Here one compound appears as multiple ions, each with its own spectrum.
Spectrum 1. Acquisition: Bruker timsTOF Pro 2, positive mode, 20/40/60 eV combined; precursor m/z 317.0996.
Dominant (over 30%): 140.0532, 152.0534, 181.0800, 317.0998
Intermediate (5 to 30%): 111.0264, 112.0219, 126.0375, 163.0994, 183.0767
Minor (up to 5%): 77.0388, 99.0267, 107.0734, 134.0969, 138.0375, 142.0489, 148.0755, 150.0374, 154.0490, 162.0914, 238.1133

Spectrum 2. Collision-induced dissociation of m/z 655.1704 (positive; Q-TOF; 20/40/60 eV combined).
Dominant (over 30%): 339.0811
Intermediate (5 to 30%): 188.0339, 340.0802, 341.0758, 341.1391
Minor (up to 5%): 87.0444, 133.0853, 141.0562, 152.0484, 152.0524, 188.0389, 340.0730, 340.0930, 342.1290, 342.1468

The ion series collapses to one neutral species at 316.0923 from 317.0996 as [M+H]+, 316.0906 from 655.1704 as [2M+Na]+.
1. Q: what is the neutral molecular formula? C13H20N2O3S2
2. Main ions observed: from the [2M+Na]+ precursor, 339.0811 C13H20N2NaO3S2+; 188.0389 C7H10NO3S+
3. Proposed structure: Cc1nc2c(s1)C(N(C)C(=O)C(C)S(C)(=O)=O)CCC2
